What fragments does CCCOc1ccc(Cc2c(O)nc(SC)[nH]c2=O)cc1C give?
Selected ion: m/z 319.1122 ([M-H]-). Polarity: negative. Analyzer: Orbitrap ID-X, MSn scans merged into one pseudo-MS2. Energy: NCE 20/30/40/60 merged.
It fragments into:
68.998 45
123.020 42
159.044 39
183.055 100
184.063 38
227.118 98
229.061 49
273.123 99
